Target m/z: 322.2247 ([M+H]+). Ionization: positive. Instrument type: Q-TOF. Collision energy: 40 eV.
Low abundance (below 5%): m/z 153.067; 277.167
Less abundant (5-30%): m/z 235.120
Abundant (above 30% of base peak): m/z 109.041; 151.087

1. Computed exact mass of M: 321.2165
2. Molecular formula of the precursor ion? C16H28N5O2+
3. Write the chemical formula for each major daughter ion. 235.120 C11H15N4O2+; 151.087 C8H11N2O+; 109.041 C5H5N2O+
4. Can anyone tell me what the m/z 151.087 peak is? C8H11N2O+
5. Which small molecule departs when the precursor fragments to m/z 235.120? C5H13N
6. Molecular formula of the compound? C16H27N5O2
7. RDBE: 6
8. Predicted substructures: amide; urea; piperidine; pyrazole
9. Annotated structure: c1(C(=O)N2CCCC(NC(=O)N(C)C)C2)cnn(C(C)C)c1C
